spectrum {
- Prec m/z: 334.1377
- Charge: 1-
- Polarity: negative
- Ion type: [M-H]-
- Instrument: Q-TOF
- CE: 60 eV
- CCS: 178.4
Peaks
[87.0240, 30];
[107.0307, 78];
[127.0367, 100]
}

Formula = C17H19F2N3O2
Groups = amide, benzene ring, pyrazole, aryl fluoride
Smiles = Cn1nccc1C1OCCC1C(=O)NCCc1cc(F)cc(F)c1
Name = (2R,3R)-N-[2-(3,5-difluorophenyl)ethyl]-2-(1-methyl-1H-pyrazol-5-yl)oxolane-3-carboxamide
